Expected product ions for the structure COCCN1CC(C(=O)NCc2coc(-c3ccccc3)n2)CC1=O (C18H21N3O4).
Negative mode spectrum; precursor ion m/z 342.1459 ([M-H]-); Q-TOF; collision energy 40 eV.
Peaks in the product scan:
98.0249  100, 116.0516  6, 119.0487  15, 121.0295  23, 136.0755  11, 144.0434  17, 144.0458  11, 173.0720  37, 186.0770  22, 255.0749  20, 255.0901  11, 256.0875  14
Ion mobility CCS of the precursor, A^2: 192.7
